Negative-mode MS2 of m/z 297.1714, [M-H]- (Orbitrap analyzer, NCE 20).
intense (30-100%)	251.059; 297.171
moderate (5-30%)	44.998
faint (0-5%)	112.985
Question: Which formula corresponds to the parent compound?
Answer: C17H22N4O
Question: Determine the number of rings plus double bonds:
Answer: 9
